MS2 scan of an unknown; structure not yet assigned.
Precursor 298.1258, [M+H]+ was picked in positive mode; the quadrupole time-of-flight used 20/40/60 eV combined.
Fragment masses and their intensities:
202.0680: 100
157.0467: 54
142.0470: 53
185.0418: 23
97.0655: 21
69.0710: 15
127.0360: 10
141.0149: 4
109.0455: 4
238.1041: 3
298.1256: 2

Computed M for [M+H]+: 298.1258 - 1.0073 = 297.1185
At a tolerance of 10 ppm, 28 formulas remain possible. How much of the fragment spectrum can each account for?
C10H15N7O4 -0.1 ppm, 99%
C15H17F2NO3 +2.9 ppm, 100%
C9H19N3O8 +4.4 ppm, 99%
Fragments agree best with C15H17F2NO3, which has 7 rings plus double bonds and a +2.9 ppm error.
Main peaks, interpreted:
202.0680 C9H10F2NO2+, loss of C6H8O
185.0418 C9H7F2O2+, loss of C6H11NO
157.0467 C8H7F2O+, loss of C7H11NO2
142.0470 C7H6F2N+, loss of C8H12O3
141.0149 C7H3F2O+, loss of C8H15NO2
127.0360 C7H5F2+, loss of C8H13NO3
97.0655 C6H9O+, loss of C9H9F2NO2
69.0710 C5H9+, loss of C10H9F2NO3
Spectrum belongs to methyl 2-(cyclopentylformamido)-2-(2,5-difluorophenyl)acetate (C15H17F2NO3); structure given as COC(=O)C(NC(=O)C1CCCC1)c1cc(F)ccc1F.
